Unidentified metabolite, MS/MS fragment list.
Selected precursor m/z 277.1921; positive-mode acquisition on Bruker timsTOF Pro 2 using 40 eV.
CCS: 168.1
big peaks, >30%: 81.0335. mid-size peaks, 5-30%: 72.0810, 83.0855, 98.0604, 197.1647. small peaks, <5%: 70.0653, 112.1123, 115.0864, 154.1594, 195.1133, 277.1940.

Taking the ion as [M+H]+, the neutral mass is 277.1921 - 1.0073 = 276.1848 Da.
Elemental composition C16H24N2O2 (+3.8 ppm, RDBE 6), picked from 9 formulas within 10 ppm.
Subformula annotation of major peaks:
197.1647 C11H21N2O+, loss of C5H4O
98.0604 C5H8NO+, loss of C11H17NO
83.0855 C6H11+, loss of C10H14N2O2
81.0335 C5H5O+, loss of C11H20N2O
72.0810 C4H10N+, loss of C12H15NO2
Identified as O=C(NCc1ccoc1)N(CC1CC1)C1CCCCC1 (molecular formula C16H24N2O2).
